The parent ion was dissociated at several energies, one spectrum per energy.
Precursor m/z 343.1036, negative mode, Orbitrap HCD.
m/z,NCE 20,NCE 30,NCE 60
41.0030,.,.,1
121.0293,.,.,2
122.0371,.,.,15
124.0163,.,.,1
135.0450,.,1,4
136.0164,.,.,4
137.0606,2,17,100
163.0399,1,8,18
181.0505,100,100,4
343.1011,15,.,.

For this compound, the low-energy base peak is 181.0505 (C9H9O4-) and the high-energy base peak is 137.0606 (C8H9O2-).
Adduct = [M-H]-
Fragments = 181.0505 C9H9O4-; 163.0399 C9H7O3-; 137.0606 C8H9O2-; 122.0371 C7H6O2-
Formula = C15H20O9
Class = Organic oxygen compounds > Organooxygen compounds > Carbohydrates and carbohydrate conjugates
Smiles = O(c1c(O)cccc1CCC(=O)O)C1OC(CO)C(O)C(O)C1O
